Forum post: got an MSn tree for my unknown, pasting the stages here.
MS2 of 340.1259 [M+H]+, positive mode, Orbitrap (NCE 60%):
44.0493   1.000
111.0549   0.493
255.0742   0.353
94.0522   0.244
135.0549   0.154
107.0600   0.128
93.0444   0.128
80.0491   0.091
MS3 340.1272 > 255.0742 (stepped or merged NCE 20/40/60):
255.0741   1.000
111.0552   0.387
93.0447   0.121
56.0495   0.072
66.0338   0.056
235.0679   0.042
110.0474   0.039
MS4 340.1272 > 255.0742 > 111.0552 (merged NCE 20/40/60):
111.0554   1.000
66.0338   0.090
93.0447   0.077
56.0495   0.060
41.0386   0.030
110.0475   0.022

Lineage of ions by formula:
C16H17F3N3O2+ -(C4H7NO)-> C12H10F3N2O+ -(C7H3F3)-> C5H7N2O+
Formula: C16H16F3N3O2. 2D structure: CC(N)CC(=O)Nc1ccc(Oc2ccc(C(F)(F)F)cc2)nc1.
